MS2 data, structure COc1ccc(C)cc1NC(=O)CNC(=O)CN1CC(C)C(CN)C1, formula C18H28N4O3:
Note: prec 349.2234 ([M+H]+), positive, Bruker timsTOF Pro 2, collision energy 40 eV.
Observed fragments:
67.054; 13
84.080; 100
96.083; 6
98.096; 55
110.097; 35
127.123; 93
141.101; 6
153.100; 6
153.104; 4
184.148; 7
CCS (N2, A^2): 192.0
